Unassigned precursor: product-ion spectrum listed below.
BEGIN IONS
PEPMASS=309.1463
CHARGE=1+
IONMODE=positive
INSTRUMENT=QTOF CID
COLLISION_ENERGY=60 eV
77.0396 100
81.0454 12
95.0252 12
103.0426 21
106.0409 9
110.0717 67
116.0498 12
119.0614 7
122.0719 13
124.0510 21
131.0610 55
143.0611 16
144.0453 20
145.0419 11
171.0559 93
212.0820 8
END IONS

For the [M+H]+ case the neutral comes to 309.1463 - 1.0073 = 308.1390 Da.
There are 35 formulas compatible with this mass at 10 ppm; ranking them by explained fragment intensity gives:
C16H16N6O +1.5 ppm, 100%
C13H17FN6O2 -2.2 ppm, 98%
C14H21N4O2P -3.9 ppm, 98%
C13H20N6OS -9.4 ppm, 98%
C8H18ClFN10 +0.6 ppm, 81%
Result: C16H16N6O (+1.5 ppm, RDBE 12). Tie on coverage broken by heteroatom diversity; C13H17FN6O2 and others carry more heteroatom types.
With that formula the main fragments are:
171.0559 C10H7N2O+, loss of C6H10N4
143.0611 C9H7N2+, loss of C7H10N4O
124.0510 C5H6N3O+, loss of C11H11N3
122.0719 C6H8N3+, loss of C10H9N3O
110.0717 C5H8N3+, loss of C11H9N3O
95.0252 C4H3N2O+, loss of C12H14N4
77.0396 C6H5+, loss of C10H12N6O; phenyl
Substructure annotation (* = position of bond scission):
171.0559 *c1nccc(Oc2ccccc2)n1
122.0719 *CC(C*)c1n[nH]c(C)n1
95.0252 *Oc1ccnc(*)n1
77.0396 *c1ccccc1
Which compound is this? 2-[3-(5-methyl-1H-1,2,4-triazol-3-yl)azetidin-1-yl]-4-phenoxypyrimidine, C16H16N6O, SMILES c1ccc(Oc2ccnc(N3CC(c4n[nH]c(C)n4)C3)n2)cc1.
